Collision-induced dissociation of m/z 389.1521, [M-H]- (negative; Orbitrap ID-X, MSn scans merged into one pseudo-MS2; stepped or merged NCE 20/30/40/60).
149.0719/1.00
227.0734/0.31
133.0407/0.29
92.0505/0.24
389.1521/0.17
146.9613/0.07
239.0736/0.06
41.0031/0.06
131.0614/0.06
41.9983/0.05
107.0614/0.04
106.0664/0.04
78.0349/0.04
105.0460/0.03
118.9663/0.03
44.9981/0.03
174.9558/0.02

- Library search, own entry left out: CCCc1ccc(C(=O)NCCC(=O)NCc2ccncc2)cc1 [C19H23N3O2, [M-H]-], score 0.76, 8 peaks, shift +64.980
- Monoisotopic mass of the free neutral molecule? 390.1604
- Candidate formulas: C21H27O5P (-0.6 ppm), C21H19FN6O (-2.7 ppm), C15H24ClFN6O3 (+2.9 ppm), C14H24FN6O4P (+3.4 ppm), C19H28ClFO5 (-4.0 ppm); 57 CHNOPSFCl formulas within 5 ppm
- Empirical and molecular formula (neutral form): C21H19FN6O
- formula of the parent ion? C21H18FN6O-
- Substructure-indicative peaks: 41.9983 = cyanate
- Groups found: amide, benzene ring, pyridine, imidazole, aryl fluoride
- Tentative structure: O=C(CCNc1c(-c2ccc(F)cc2)nc2cnccn12)NCc1ccccn1
- Which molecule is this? 3-{[2-(4-FLUOROPHENYL)IMIDAZO[1,2-A]PYRAZIN-3-YL]AMINO}-N-[(PYRIDIN-2-YL)METHYL]PROPANAMIDE
